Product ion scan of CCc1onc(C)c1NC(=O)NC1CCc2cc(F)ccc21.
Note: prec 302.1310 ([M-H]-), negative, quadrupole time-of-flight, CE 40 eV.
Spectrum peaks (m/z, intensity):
mz 95.030, i 100;
mz 133.045, i 89;
mz 84.045, i 57;
mz 111.020, i 51;
mz 97.004, i 37;
mz 125.071, i 30;
mz 148.056, i 22;
mz 174.037, i 11;
mz 126.043, i 9;
mz 138.031, i 8;
mz 98.014, i 8;
mz 258.063, i 7;
mz 111.056, i 7;
mz 258.070, i 6;
mz 166.069, i 6
